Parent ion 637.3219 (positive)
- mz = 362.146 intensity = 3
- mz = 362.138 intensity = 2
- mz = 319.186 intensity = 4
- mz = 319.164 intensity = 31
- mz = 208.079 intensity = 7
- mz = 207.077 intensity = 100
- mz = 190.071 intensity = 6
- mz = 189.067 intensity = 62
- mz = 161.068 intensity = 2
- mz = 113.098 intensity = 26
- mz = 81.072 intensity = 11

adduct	[2M+H]+
formula	C17H22N2O4
fragments	319.164 C17H23N2O4+, 207.077 C10H11N2O3+, 189.067 C10H9N2O2+, 113.098 C7H13O+, 81.072 C6H9+
smiles	COC1CCCCC1OC(=O)c1cccc(N2CCNC2=O)c1
instrument	Bruker timsTOF Pro 2
collision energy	20/40/60 eV combined
ccs	247.3
